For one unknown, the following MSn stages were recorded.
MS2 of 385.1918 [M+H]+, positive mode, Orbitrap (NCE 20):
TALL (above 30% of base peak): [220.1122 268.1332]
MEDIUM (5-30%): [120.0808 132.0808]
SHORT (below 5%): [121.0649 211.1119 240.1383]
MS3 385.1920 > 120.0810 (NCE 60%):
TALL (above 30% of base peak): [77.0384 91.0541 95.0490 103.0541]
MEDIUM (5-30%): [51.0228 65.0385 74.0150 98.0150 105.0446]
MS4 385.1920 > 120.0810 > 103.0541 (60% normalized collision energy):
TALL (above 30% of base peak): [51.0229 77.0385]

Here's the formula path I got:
C25H25N2O2+ -(C17H15NO2)-> C8H10N+ -(H3N)-> C8H7+
Q: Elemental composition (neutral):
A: C25H24N2O2
Q: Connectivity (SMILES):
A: Cc1ccccc1OCC(=O)NCC(c1ccccc1)c1c[nH]c2ccccc12
